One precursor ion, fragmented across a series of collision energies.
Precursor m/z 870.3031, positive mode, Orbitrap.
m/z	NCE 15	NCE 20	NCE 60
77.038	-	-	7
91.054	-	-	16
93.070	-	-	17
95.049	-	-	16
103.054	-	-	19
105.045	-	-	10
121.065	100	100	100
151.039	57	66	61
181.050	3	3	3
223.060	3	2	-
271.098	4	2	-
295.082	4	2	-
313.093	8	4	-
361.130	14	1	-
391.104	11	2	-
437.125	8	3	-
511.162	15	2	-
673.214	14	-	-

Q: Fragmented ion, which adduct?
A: [M+NH4]+
Q: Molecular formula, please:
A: C39H48O21
Q: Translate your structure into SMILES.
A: C1(=CCOC(=O)c2ccc(OC3OC(CO)C(O)C(O)C3O)c(OC)c2)C(OC2OC(CO)C(O)C(O)C2O)OC=C(C(=O)OC)C1CC(=O)OCCc1ccc(O)cc1
